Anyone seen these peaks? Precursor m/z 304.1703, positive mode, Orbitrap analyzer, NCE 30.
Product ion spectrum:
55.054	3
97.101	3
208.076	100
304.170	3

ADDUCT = [M+H-H2O]+
FORMULA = C21H23NO2
SMILES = CC1CCC(N2C(=O)c3ccccc3C2(O)c2ccccc2)CC1
